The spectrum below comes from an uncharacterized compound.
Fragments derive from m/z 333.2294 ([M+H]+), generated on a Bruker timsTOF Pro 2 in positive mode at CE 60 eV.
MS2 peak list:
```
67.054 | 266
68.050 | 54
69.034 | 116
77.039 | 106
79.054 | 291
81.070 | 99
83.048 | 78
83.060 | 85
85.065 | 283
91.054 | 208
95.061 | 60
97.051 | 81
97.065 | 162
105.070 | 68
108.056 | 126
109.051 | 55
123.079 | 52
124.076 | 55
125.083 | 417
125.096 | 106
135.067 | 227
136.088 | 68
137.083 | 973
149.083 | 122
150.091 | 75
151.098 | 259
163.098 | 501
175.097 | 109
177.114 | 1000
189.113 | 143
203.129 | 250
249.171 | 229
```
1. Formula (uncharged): C18H28N4O2
2. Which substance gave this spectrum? 3-cyclopropyl-4-[(oxolan-2-yl)methyl]-5-[2-(oxolan-2-yl)pyrrolidin-1-yl]-4H-1,2,4-triazole
3. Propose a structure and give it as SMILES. C1COC(Cn2c(C3CC3)nnc2N2CCCC2C2CCCO2)C1
